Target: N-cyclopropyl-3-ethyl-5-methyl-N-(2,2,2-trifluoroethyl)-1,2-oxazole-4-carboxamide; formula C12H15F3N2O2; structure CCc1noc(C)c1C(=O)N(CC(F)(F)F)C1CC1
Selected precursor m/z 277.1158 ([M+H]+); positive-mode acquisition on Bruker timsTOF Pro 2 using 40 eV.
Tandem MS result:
dominant	96.0447 [C5H6NO+], 138.0548 [C7H8NO2+]
intermediate	110.0602 [C6H8NO+], 68.0499 [C4H6N+], 69.0339 [C4H5O+], 82.0652 [C5H8N+], 98.0607 [C5H8NO+], 110.0211 [C3H3F3N+], 81.0338 [C5H5O+]
minor	83.0120, 140.0681 [C5H9F3N+], 91.0352, 80.0498 [C5H6N+], 124.0381 [C4H5F3N+], 111.0440, 152.0324 [C5H5F3NO+], 82.0289 [C4H4NO+], 108.0814, 85.0296, 77.0391
CCS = 155.1
